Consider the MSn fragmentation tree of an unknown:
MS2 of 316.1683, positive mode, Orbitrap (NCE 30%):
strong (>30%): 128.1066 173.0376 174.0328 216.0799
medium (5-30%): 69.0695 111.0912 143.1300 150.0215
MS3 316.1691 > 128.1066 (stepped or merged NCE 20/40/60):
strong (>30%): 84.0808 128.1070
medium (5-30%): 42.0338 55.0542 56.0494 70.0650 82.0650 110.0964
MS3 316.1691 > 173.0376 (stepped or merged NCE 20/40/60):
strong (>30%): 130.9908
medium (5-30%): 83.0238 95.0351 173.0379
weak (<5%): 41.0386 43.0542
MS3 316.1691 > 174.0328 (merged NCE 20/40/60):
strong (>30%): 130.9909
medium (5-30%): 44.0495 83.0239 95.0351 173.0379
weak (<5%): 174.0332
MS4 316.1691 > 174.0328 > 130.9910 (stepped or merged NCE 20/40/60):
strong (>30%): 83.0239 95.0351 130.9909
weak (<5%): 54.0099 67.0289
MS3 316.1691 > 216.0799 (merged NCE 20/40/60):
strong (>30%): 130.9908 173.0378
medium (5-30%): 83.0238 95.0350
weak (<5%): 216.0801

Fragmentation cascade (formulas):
C14H26N3O3S+ -(C7H12N2O2S)-> C7H14NO+
C14H26N3O3S+ -(C8H17NO)-> C6H9N2O2S+
C14H26N3O3S+ -(C9H18O)-> C5H8N3O2S+ -(C2H5N)-> C3H3N2O2S+
C14H26N3O3S+ -(C6H12O)-> C8H14N3O2S+
{"adduct": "[M+H]+", "formula": "C14H25N3O3S", "smiles": "CC(C)C1CN(S(=O)(=O)c2cnn(C(C)C)c2)CCCO1", "name": "2-(propan-2-yl)-4-{[1-(propan-2-yl)-1H-pyrazol-4-yl]sulfonyl}-1,4-oxazepane"}
